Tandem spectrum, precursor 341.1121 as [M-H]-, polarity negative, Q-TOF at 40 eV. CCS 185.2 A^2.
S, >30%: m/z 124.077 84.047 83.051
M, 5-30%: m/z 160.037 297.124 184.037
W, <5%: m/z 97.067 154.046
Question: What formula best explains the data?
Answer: C16H17F3N2O3
Question: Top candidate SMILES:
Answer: O=C(O)C1(C(=O)NC2CCN(c3ccc(C(F)(F)F)cc3)C2)CC1
